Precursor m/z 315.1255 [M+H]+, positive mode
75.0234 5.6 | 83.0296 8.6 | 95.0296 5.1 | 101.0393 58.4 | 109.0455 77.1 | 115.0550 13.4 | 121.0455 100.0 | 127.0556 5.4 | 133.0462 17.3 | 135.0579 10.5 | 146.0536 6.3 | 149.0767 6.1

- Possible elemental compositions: C16H15FN4O2 (+1.0 ppm), C9H23N4O4PS (+1.5 ppm), C13H16F2N4O3 (-2.6 ppm), C17H24Cl2O (-7.0 ppm); 46 CHNOPSFCl formulas within 10 ppm
- Chemical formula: C16H15FN4O2
- Fragment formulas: 133.0462 C9H6F+, 121.0455 C8H6F+, 109.0455 C7H6F+
- SMILES: Cc1nc(Cc2noc(C3(c4ccc(F)cc4)CCC3)n2)no1
- Which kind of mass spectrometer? Bruker timsTOF Pro 2
- Energy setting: 60 eV
- CCS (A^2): 167.9
